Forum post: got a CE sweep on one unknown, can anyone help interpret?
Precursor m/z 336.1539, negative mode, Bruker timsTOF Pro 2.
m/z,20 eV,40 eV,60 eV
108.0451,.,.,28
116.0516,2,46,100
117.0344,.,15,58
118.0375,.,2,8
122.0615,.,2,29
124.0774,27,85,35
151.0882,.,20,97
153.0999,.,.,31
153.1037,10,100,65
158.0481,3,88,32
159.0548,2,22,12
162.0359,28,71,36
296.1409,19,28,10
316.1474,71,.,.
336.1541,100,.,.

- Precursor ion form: [M-H]-
- Which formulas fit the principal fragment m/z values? 316.1474 C17H19FN3O2-; 296.1409 C17H18N3O2-; 162.0359 C9H5FNO-; 158.0481 C9H6N2O-; 153.1037 C8H13N2O-; 151.0882 C8H11N2O-; 122.0615 C7H8NO-; 117.0344 C8H5O-
- Determine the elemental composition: C17H21F2N3O2
- Putative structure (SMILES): CN1CC2C(CCCN2C(=O)NC(c2ccccc2)C(F)F)C1=O
